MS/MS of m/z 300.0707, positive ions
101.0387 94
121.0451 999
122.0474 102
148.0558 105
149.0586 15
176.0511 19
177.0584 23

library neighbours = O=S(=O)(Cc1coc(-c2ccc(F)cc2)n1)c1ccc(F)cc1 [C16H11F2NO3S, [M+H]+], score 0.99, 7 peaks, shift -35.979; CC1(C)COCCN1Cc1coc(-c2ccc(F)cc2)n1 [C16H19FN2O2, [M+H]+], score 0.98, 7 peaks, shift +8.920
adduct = [M+H]+
candidate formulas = C7H13F4NO7 (+2.0 ppm), C13H14FNO4S (+2.2 ppm), C8H18ClN5OS2 (-2.4 ppm), C15H16Cl2FN (-3.2 ppm), C8H14F5NO3S (+6.6 ppm); 46 CHNOPSFCl formulas within 10 ppm
formula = C13H14FNO4S
name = 2-(4-fluorophenyl)-4-[(2-methoxyethanesulfonyl)methyl]-1,3-oxazole
smiles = C(COC)S(=O)(=O)Cc1coc(-c2ccc(F)cc2)n1
instrument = Bruker timsTOF Pro 2
collision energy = 40 eV
ccs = 163.6
